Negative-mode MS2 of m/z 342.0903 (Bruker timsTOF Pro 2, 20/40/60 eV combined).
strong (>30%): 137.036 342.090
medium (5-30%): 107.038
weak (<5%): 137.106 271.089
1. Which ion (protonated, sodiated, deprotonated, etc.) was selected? [M-H]-
2. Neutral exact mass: 343.0968
3. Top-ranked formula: C17H14FN3O4
4. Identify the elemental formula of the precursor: C17H13FN3O4-
5. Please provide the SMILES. O=C(Nc1cccc([N+](=O)[O-])c1)C(=O)NC1CCc2ccc(F)cc21
